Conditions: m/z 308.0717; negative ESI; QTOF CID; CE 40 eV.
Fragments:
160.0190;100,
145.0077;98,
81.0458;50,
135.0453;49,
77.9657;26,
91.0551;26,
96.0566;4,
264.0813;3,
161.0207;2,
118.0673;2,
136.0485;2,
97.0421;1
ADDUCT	[M-H]-
NEUTRAL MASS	309.0783
PRECURSOR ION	C13H14N3O4S-
FORMULA	C13H15N3O4S
GROUPS	carboxylic acid; sulfonamide; benzene ring; pyrazole
SMILES	N(CCc1cccc(C(=O)O)c1)S(=O)(=O)c1ccnn1C
